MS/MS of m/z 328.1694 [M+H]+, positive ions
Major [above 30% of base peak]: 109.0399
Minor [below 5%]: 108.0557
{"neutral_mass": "327.1617", "candidate_formulas": "C13H19F2N7O (+0.6 ppm), C15H25N3O3S (+1.4 ppm), C18H21F4N (+3.4 ppm), C16H26NO4P (+6.7 ppm); 35 CHNOPSFCl formulas within 10 ppm", "formula": "C15H25N3O3S", "precursor_ion": "C15H26N3O3S+", "rdbe": "5", "smiles": "CCC(CC)n1nc(C)cc1C(=O)NC1CCS(=O)(=O)CC1", "instrument": "Bruker timsTOF Pro 2", "collision_energy": "60 eV", "ccs": "181.8"}
